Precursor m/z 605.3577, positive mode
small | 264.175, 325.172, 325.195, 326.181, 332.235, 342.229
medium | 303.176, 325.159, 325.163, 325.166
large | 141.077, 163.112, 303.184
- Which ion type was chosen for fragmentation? [2M+H]+
- Neutral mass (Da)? 302.1743
- Formula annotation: C16H22N4O2
- Which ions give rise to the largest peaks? 163.112 C11H15O+, 141.077 C5H9N4O+
- Deduced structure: c1cc(OC)ccc1C(NC(=O)Nc1ccn(C)n1)C(C)C
- Instrument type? Bruker timsTOF Pro 2
- Energy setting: 20 eV
- CCS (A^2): 247.4
